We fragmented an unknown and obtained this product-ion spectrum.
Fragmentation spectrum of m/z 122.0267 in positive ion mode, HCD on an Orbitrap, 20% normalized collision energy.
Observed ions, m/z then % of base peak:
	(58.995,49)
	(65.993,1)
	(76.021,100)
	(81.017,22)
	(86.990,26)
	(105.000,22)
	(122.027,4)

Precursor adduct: [M+H]+. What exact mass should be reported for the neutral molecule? 121.0197. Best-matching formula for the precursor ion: C3H8NO2S+. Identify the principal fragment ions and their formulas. 86.990 C3H3OS+, 76.021 C2H6NS+, 58.995 C2H3S+. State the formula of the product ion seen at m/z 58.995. C2H3S+. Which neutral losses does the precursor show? CH2O2 (formic acid (or H2O + CO)) to 76.021. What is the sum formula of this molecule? C3H7NO2S. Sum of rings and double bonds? 1. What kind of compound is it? Amino acids, peptides, and analogues. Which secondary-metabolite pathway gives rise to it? Amino acids and Peptides > Small peptides > Aminoacids. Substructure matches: carboxylic acid; primary amine; thiol. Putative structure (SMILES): NC(CS)C(=O)O. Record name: L-cysteine. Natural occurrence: Homo sapiens, Escherichia coli, Spinacia oleracea, among others.
